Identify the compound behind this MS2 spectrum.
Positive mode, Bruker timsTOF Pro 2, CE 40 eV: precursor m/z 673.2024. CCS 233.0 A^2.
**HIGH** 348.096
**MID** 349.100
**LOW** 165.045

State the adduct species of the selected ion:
[2M+Na]+
Give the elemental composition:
C15H17F2N3OS
Enter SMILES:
Cc1nc(CN(C)C(=O)NC(C)c2ccc(F)c(F)c2)cs1
